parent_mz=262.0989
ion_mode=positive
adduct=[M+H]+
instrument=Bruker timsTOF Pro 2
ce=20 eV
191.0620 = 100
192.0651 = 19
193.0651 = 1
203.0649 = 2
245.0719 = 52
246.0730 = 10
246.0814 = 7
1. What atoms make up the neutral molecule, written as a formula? C13H12FN3O2
2. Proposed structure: NC(=O)CCn1nc(-c2ccc(F)cc2)ccc1=O
